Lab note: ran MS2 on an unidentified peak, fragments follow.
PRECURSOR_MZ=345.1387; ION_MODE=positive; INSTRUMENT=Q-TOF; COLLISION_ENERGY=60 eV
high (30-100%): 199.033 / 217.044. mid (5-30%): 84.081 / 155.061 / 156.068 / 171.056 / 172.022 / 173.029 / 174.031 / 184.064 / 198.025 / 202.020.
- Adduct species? [M+H]+
- Candidate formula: C17H20N4O2S
- Groups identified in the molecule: lactam, urea, pyridine, thiophene
- Candidate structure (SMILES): Cc1cc(-c2ncccc2NC(=O)NC2C(=O)NCCC2C)cs1
- What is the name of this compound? 3-(4-methyl-2-oxopiperidin-3-yl)-1-[2-(5-methylthiophen-3-yl)pyridin-3-yl]urea
